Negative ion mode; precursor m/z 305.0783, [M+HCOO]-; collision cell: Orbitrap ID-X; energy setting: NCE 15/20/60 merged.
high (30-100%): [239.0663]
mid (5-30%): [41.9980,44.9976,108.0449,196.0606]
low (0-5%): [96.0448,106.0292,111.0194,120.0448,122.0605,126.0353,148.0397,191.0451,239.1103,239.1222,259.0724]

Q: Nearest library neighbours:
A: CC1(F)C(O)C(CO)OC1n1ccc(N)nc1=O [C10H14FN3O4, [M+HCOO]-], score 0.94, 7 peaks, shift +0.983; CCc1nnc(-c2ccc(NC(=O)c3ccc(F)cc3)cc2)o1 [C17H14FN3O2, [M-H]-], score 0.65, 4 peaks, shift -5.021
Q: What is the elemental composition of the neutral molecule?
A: C10H13FN2O5
Q: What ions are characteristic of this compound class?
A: 41.9980 = cyanate
Q: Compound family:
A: Pyrimidine 2-deoxyribonucleosides
Q: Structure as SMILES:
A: CC1(F)C(O)C(CO)OC1n1ccc(=O)[nH]c1=O
